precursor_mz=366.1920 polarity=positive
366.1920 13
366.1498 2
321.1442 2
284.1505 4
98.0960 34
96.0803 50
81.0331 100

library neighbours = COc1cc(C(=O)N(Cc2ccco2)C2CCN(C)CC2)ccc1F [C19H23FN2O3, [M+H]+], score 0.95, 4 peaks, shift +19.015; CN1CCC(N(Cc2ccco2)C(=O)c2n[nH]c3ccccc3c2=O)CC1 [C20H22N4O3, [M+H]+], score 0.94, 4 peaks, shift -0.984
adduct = [M+H]+
neutral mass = 365.1852
formula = C20H23N5O2
smiles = CN1CCC(N(Cc2ccco2)C(=O)c2cccc(-n3cccn3)n2)CC1
name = N-[(furan-2-yl)methyl]-N-(1-methylpiperidin-4-yl)-6-(1H-pyrazol-1-yl)pyridine-2-carboxamide
instrument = Orbitrap ID-X
collision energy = 20% (normalized)
